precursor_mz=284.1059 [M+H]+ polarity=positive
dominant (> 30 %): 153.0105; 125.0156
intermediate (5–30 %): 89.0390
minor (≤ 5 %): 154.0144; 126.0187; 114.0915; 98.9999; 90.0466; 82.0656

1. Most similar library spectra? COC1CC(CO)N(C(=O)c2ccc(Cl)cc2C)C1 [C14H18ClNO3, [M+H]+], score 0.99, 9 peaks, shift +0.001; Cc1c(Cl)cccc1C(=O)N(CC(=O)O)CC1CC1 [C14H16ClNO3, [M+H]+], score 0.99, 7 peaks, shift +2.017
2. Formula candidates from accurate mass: C10H19FNO5P (+0.5 ppm), C14H18ClNO3 (+3.9 ppm), C8H16F2N5O2P (-8.3 ppm); 29 CHNOPSFCl formulas within 10 ppm
3. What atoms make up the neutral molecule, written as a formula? C14H18ClNO3
4. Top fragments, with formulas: 153.0105 C8H6ClO+; 125.0156 C7H6Cl+; 89.0390 C7H5+
5. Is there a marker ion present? 125.0156 = chlorobenzyl
6. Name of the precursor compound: [(2S,4S)-1-(5-chloro-2-methylbenzoyl)-4-methoxypyrrolidin-2-yl]methanol
7. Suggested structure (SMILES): OCC1CC(OC)CN1C(=O)c1cc(Cl)ccc1C
8. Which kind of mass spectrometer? Bruker timsTOF Pro 2
9. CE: 40 eV
